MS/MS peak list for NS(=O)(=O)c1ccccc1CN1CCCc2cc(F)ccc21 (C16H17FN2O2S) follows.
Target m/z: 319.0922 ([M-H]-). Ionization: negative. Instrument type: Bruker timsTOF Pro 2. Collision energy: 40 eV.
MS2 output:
Ion m/z	77.9649	78.9731	79.9803	92.0501	93.0333	105.0571	106.0659	124.0564	126.0357	141.0016	146.0415	148.0565	150.0723	152.0867	168.0129	169.0208	170.0278	319.0929
Relative intensity	3	4	15	7	2	12	7	6	7	36	67	56	100	2	10	22	40	58
assignment	NO2S-	HNO2S-	H2NO2S-	-	-	C7H7N-	C7H8N-	C7H7FN-	-	C6H5O2S-	-	C9H7FN-	C9H9FN-	C9H11FN-	C7H6NO2S-	-	C7H8NO2S-	C16H16FN2O2S-
